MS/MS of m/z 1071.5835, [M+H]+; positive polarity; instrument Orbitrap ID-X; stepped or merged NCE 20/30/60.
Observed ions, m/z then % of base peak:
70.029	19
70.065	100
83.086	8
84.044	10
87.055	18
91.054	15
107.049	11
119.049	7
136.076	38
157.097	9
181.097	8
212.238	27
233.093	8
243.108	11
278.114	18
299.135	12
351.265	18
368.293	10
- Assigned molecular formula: C50H78N12O14
- Candidate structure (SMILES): CC(C)CCCCCCCCCCC1CC(=O)NC(CC(N)=O)C(=O)NC(Cc2ccc(O)cc2)C(=O)NC(CC(N)=O)C(=O)NC(CCC(N)=O)C(=O)N2CCCC2C(=O)NC(CC(N)=O)C(=O)NC(CO)C(=O)N1
- Structure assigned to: Iturin A6
- From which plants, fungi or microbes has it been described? Bacillus amyloliquefaciens
